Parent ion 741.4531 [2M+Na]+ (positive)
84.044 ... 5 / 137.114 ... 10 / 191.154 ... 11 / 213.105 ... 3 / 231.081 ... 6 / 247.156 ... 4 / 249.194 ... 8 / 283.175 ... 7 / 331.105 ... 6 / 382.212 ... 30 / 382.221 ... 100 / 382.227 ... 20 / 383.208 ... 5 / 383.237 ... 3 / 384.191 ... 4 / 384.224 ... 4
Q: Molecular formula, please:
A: C19H29N5O2
Q: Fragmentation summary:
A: 382.221 C19H29N5NaO2+; 247.156 C13H19N4O+; 191.154 C12H19N2+; 84.044 C4H6NO+
Q: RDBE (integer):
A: 8
Q: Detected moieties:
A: amide; piperidine
Q: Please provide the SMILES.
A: Cc1n[nH]nc1C(=O)N1CCCC2C(NC(=O)CC3(C)CC3)C(C)(C)C21
Q: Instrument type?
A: Bruker timsTOF Pro 2
Q: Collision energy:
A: 60 eV
